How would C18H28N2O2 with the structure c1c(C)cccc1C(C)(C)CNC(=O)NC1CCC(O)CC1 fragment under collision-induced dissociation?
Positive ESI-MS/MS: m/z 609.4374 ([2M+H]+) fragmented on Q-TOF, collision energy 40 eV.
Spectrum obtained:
Product m/z = 105.071 147.118 164.144 305.223
rel. int. = 3 16 22 100
ann = - [C11H15+] [C11H18N+] [C18H29N2O2+]
Ion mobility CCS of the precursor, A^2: 262.8
